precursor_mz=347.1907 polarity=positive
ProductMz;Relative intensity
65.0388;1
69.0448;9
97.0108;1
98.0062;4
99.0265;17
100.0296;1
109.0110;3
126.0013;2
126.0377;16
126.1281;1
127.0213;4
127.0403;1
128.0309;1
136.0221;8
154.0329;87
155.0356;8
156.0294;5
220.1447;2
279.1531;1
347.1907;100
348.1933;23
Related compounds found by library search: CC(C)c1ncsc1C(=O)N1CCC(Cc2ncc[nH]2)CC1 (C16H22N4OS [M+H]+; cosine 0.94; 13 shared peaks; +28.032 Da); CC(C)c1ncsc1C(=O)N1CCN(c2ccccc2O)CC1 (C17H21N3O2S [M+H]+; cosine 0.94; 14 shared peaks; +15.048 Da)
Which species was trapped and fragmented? [M+H]+
Suggest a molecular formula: C18H26N4OS
Best-matching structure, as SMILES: CC(C)c1ncsc1C(=O)N1CCC(CCCn2ccnc2)CC1
What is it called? 4-[3-(1H-imidazol-1-yl)propyl]-1-[4-(propan-2-yl)-1,3-thiazole-5-carbonyl]piperidine
Which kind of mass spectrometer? Bruker timsTOF Pro 2
CE: stepped 20/40/60 eV
Collision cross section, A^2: 180.0
